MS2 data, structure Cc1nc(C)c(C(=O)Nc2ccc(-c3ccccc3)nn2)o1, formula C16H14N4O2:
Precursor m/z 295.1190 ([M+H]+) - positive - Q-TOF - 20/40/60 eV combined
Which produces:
+++ [30-100%]: 96.0446; 295.1195. ++ [5-30%]: 68.0495; 77.0386; 98.0602; 124.0397; 155.0611; 172.0874; 173.0716; 198.0670; 277.1080. + [0-5%]: 253.1079.
